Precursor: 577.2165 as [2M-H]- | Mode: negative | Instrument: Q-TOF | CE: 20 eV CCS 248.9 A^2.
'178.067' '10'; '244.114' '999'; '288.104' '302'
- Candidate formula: C16H16FNO3
- Ion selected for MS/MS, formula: C32H31F2N2O6-
- Which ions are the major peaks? 288.104 C16H15FNO3-, 244.114 C15H15FNO-
- Connectivity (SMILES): O=C(O)Cc1ccc(NC(=O)C2CC3C=CC2C3)cc1F
